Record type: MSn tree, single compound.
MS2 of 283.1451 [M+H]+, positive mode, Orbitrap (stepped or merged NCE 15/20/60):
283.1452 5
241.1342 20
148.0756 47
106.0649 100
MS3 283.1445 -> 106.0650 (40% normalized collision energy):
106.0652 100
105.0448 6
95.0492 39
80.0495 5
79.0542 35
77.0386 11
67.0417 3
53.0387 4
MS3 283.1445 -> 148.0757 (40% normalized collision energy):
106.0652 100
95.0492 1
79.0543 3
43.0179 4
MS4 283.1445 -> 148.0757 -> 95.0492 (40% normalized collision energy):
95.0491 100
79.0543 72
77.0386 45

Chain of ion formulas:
C17H19N2O2+ -(C10H11NO2)-> C7H8N+
C17H19N2O2+ -(C8H9NO)-> C9H10NO+ -(C3H3N)-> C6H7O+
{"formula": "C17H18N2O2", "class": "Diphenylmethanes", "smiles": "c1(NC(C)=O)ccc(Cc2ccc(NC(C)=O)cc2)cc1", "name": "4',4''-Methylenebis(acetanilide)"}
